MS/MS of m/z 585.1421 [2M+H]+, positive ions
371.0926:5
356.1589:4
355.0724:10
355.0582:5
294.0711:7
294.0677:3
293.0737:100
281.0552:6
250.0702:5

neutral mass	292.0671
formula	C11H11F3N2O4
rdbe	6
instrument	Bruker timsTOF Pro 2
collision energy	20 eV
ccs	222.3
